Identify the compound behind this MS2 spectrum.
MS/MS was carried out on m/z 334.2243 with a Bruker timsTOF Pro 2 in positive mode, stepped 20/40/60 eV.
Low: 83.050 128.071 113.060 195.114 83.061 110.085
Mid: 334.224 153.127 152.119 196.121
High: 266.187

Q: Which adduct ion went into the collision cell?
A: [M+H]+
Q: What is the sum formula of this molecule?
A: C17H27N5O2
Q: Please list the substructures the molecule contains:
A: amide, secondary amine, tertiary amine, piperazine, pyrrolidine, imidazole
Q: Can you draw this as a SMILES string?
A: O=C(C1OCCC1Cn1ccnc1)N1CCN(C2CCNC2)CC1
Q: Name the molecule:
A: rac-1-[(2R,3R)-3-[(1H-imidazol-1-yl)methyl]oxolane-2-carbonyl]-4-(pyrrolidin-3-yl)piperazine
